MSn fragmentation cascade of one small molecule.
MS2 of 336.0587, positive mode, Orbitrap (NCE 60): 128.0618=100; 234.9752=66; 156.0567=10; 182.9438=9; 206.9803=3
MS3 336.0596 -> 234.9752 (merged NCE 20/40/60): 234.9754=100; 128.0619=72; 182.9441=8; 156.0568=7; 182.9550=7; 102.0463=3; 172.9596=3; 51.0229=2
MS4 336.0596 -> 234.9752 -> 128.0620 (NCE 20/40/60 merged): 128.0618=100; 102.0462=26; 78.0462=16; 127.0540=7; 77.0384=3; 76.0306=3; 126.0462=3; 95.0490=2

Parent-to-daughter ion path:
C16H19BrNO2+ -(C5H11NO)-> C11H8BrO+ -(CBrO)-> C10H8+
Ion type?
[M+H]+
Candidate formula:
C16H18BrNO2
Structure, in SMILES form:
Brc1ccc(-c2ccc(CNCC3CCCO3)o2)cc1
So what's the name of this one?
1-[5-(4-bromophenyl)furan-2-yl]-N-(tetrahydrofuran-2-ylmethyl)methanamine
